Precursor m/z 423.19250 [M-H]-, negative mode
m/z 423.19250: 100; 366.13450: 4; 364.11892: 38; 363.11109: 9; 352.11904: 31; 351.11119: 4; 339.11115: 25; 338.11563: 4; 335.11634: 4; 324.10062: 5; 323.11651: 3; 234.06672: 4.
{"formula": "C25H24N6O", "class": "Phenylbenzimidazoles", "smiles": "c1(-c2ccc(O)cc2)nc2ccc(-c3nc4ccc(N5CCN(C)CC5)cc4[nH]3)cc2[nH]1", "name": "Pibenzimol", "instrument": "Orbitrap ID-X, MSn scans merged into one pseudo-MS2", "collision_energy": "merged NCE 20/40/60"}
